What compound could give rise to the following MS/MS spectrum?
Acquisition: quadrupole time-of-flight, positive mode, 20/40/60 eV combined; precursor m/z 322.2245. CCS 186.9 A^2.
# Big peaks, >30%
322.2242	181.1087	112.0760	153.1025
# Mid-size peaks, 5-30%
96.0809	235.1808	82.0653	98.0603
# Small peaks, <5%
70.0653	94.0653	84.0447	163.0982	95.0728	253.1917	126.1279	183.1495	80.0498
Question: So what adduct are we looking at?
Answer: [M+H]+
Question: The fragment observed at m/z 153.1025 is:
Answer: C8H13N2O+
Question: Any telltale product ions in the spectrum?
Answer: 70.0653 = pyrrolinium (proline/pyrrolidine immonium)
Question: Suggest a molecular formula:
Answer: C16H27N5O2
Question: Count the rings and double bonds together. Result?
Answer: 6
Question: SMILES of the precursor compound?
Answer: CC1CCC(NC(=O)CN2CCC(O)(Cn3ccnn3)C2)CC1
